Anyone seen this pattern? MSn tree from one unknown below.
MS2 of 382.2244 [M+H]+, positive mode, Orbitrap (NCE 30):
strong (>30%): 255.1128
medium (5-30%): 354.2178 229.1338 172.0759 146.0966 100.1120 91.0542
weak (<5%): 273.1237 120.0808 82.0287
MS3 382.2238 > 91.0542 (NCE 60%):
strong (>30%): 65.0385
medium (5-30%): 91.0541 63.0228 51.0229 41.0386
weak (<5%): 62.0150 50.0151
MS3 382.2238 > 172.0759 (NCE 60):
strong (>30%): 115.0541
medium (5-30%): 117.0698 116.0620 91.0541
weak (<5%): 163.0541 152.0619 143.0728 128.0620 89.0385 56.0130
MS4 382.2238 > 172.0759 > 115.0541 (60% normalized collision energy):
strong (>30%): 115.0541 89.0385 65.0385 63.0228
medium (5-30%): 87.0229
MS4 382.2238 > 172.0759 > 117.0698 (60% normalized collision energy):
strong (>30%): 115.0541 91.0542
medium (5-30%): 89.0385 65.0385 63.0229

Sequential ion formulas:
C21H28N5O2+ -(C14H21N5O2)-> C7H7+
C21H28N5O2+ -(C10H18N4O)-> C11H10NO+ -(C2H3NO)-> C9H7+
C21H28N5O2+ -(C10H18N4O)-> C11H10NO+ -(C2HNO)-> C9H9+
formula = C21H27N5O2
name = 1-[(1-benzyl-5-oxopyrrolidin-3-yl)methyl]-N-cyclohexyl-1H-1,2,3-triazole-4-carboxamide
smiles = O=C(NC1CCCCC1)c1cn(CC2CC(=O)N(Cc3ccccc3)C2)nn1
